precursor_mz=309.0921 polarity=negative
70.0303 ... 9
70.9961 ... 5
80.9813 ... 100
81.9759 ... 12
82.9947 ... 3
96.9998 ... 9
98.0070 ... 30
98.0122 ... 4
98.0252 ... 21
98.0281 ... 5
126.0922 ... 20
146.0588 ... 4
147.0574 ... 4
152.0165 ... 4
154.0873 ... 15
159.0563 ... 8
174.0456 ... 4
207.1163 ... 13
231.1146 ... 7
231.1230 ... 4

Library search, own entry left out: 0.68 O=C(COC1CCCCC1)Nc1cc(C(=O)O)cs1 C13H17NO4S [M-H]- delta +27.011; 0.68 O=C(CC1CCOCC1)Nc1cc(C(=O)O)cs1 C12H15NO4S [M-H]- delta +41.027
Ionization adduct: [M-H]-
What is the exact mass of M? 310.0987
Give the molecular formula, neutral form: C14H18N2O4S
Annotate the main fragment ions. 154.0873 C8H12NO2-; 147.0574 C8H7N2O-; 126.0922 C7H12NO-; 98.0252 C4H4NO2-; 98.0070 C4H4NS-; 96.9998 C4H3NS-; 80.9813 C4HS-; 70.0303 C3H4NO-
Functional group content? carboxylic acid; amide; lactam; thiophene
Identify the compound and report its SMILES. CC(C)CN1CC(C(=O)Nc2cc(C(=O)O)cs2)CC1=O
Instrument: Bruker timsTOF Pro 2
Energy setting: 60 eV
Collision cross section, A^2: 176.7
